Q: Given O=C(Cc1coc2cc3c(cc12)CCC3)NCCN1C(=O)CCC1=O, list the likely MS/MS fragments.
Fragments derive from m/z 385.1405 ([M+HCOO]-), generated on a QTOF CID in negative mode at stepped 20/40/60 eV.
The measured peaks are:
mz[339.1343]=1.000(C19H19N2O4-)  mz[321.1246]=0.391(C19H17N2O3-)  mz[141.0659]=0.024(C6H9N2O2-)  mz[98.0246]=0.911(C4H4NO2-)
